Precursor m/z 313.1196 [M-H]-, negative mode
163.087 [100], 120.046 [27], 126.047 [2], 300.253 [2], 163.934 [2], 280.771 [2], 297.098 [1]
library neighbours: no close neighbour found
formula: C17H18N2O4
smiles: Cc1ccc(C(=O)N2CCOc3ccccc3C2C(=O)O)n1C
instrument: Bruker timsTOF Pro 2
collision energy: 20/40/60 eV combined
ccs: 247.1
